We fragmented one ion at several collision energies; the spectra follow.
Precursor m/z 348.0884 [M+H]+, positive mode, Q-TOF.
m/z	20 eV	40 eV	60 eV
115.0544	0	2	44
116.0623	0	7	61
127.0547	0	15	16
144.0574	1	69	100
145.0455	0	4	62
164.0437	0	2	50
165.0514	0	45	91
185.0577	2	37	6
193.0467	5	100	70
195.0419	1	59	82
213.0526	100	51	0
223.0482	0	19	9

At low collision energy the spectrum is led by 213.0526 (C11H8F3O+); at high energy, 144.0574 (C10H8O+) takes over.
Main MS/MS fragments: 213.0526 C11H8F3O+; 195.0419 C11H6F3+; 185.0577 C10H8F3+; 165.0514 C10H7F2+; 164.0437 C10H6F2+; 144.0574 C10H8O+; 127.0547 C10H7+; 116.0623 C9H8+
So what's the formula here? C15H16F3NO3S
Resolved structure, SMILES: c1c(C2CC2C(=O)NC2CCS(=O)(=O)C2)cccc1C(F)(F)F
